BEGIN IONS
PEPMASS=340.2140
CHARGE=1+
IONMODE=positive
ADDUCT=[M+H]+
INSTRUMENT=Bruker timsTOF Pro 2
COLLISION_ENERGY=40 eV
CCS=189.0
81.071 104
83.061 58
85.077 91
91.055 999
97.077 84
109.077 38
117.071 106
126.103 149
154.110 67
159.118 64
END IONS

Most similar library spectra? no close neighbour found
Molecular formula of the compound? C19H25N5O
Note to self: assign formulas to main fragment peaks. 117.071 C9H9+; 91.055 C7H7+; 81.071 C6H9+
Substructure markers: 91.055 = benzyl/tropylium
2D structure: NC1CN(C(=O)C2CCC(c3ccccc3)CC2)CC1n1ccnn1
